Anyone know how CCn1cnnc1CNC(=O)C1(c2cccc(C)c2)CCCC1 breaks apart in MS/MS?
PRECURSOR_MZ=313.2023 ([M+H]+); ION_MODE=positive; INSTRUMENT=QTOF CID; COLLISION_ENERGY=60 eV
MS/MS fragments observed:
strong (>30%): 105.0707
medium (5-30%): 70.0403 77.0388 79.0545 98.0720 103.0549
weak (<5%): 110.0721
CCS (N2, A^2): 177.9
